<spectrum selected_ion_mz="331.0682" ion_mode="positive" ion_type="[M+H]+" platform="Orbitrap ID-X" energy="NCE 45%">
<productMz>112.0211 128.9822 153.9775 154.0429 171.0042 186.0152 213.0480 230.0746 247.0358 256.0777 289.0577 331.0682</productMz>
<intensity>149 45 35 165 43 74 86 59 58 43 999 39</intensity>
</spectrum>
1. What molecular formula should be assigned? C15H14N4OS2
2. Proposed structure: CC(=O)Nc1nc(C)c(-c2csc(Nc3ccccc3)n2)s1
